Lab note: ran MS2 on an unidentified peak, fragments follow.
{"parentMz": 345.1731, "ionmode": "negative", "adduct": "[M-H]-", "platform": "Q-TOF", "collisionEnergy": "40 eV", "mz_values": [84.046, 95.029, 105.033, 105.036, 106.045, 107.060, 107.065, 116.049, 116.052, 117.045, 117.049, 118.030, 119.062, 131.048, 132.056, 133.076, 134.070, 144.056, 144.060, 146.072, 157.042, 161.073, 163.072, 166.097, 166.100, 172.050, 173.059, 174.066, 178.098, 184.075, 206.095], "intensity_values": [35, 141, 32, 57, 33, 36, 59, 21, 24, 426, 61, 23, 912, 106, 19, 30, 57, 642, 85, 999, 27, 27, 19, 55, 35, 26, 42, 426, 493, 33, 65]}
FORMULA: C18H23FN4O2
GROUPS: amide, methoxy, tertiary amine, benzene ring, pyrrolidine, imidazole, aryl fluoride
SMILES: COC1CC(c2ncc[nH]2)N(CC(=O)N(C)Cc2ccccc2F)C1
